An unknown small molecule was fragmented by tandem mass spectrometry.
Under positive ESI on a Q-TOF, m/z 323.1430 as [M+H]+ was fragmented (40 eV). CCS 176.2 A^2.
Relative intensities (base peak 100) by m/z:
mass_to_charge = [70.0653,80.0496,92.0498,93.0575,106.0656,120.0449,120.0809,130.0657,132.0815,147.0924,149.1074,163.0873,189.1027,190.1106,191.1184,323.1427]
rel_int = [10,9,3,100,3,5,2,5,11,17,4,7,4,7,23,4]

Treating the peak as [M+H]+ leaves a neutral of 323.1430 - 1.0073 = 322.1357 Da.
Mass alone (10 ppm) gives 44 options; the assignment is C16H22N2O3S, error +1.9 ppm, RDBE 7.
Which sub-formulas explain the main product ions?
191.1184 C11H15N2O+, loss of C5H8O2S
163.0873 C9H11N2O+, loss of C7H12O2S
147.0924 C9H11N2+, loss of C7H12O3S
132.0815 C9H10N+, loss of C7H13NO3S
93.0575 C6H7N+, loss of C10H16NO3S
80.0496 C5H6N+, loss of C11H17NO3S
70.0653 C4H8N+, loss of C12H15NO3S; pyrrolinium (proline/pyrrolidine immonium)
Parts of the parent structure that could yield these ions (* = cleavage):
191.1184 *CC(=O)N1CCCC1c1ccncc1
147.0924 *N1CCCC1c1ccncc1
132.0815 *CCCC(*)c1ccncc1
93.0575 *C(*)c1ccncc1
Note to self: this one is c1(C2CCCN2C(=O)CS(=O)(=O)C2CCCC2)ccncc1, C16H22N2O3S.
